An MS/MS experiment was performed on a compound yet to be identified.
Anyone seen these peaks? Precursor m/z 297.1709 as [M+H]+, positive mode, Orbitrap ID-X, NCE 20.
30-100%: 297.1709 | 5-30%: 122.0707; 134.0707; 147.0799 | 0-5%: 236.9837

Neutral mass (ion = [M+H]+): 297.1709 - 1.0073 = 296.1636 Da.
Filtering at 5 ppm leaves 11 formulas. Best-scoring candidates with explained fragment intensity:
C17H20N4O -0.3 ppm, 93%
C14H21FN4O2 -4.2 ppm, 93%
C10H17FN10 +4.9 ppm, 55%
Tied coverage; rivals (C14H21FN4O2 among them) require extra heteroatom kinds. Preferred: C17H20N4O, -0.3 ppm, RDBE 10.
Explained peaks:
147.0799 C10H11O+, loss of C7H10N4
134.0707 C7H8N3+, loss of C10H13NO
122.0707 C6H8N3+, loss of C11H13NO
Which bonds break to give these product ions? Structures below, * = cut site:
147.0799 *C(=O)c1ccc(C(C)C)cc1
The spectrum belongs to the C17H20N4O compound CC(C)c1ccc(C(=O)N2CCc3nc(N)ncc3C2)cc1.
